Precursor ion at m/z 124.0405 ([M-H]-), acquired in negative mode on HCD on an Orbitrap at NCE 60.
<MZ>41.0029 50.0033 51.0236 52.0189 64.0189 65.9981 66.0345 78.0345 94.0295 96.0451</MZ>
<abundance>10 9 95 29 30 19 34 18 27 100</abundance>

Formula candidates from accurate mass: C6H7NO2 (+0.8 ppm). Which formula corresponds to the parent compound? C6H7NO2. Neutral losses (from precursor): CO (carbon monoxide) to 96.0451. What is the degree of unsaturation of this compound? 4. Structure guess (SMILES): OCc1ccc(O)cn1. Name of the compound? 6-(hydroxymethyl)pyridin-3-ol.
